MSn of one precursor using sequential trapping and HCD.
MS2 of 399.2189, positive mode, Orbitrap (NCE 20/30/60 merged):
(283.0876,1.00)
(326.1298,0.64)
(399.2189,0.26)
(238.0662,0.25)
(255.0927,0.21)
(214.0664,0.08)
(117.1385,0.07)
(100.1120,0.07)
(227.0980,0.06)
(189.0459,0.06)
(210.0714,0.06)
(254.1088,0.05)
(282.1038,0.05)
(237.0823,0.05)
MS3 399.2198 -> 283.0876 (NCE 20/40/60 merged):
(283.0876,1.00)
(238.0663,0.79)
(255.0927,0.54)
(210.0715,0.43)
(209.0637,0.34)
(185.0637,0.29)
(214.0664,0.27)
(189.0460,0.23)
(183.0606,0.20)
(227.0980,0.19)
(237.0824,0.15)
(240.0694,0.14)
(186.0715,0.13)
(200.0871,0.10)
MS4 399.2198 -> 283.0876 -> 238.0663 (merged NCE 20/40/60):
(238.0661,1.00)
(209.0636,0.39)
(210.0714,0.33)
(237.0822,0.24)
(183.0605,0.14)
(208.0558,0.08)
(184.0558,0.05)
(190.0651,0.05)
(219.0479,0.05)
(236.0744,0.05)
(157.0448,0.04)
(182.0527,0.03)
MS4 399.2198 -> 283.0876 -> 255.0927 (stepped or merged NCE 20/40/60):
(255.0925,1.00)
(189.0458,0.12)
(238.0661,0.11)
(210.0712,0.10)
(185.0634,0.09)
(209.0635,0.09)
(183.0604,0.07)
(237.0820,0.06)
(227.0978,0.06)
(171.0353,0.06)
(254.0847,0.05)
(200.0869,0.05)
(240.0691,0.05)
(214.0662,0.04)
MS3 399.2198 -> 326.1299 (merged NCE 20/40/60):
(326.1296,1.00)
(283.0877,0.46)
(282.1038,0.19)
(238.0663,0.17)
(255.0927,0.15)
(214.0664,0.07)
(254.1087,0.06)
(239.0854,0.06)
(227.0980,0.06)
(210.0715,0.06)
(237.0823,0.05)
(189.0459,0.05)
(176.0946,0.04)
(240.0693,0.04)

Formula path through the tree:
C22H28FN4O2+ -(C6H16N2)-> C16H12FN2O2+ -(CH3NO)-> C15H9FNO+
C22H28FN4O2+ -(C6H16N2)-> C16H12FN2O2+ -(CO)-> C15H12FN2O+
C22H28FN4O2+ -(C4H11N)-> C18H17FN3O2+
1. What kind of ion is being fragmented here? [M+H]+
2. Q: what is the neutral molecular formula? C22H27FN4O2
3. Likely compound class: Indoles and derivatives / Indolines
4. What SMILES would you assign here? CCN(CC)CCNC(=O)c1c(C)[nH]c(C=C2C(=O)Nc3ccc(F)cc32)c1C
5. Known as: Sunitinib
